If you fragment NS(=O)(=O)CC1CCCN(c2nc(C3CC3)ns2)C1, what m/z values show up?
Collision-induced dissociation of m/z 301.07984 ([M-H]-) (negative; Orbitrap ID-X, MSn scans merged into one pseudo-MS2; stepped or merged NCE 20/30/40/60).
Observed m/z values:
- 30-100%: 61.97010 [NOS-]	79.98070 [H2NO2S-]	301.07999 [C11H17N4O2S2-]
- 5-30%: 41.01434	63.96200 [O2S-]	64.96979 [HO2S-]	78.97300 [HNO2S-]	138.10364	140.02869 [C5H6N3S-]
- 0-5%: 121.07710	160.04353 [C6H10NO2S-]	220.09132 [C11H14N3S-]	237.11792
